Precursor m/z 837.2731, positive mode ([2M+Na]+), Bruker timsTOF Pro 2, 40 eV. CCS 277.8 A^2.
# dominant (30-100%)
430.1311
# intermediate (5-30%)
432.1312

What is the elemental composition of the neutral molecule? C21H21N5O2S. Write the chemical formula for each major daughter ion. 430.1311 C21H21N5NaO2S+.
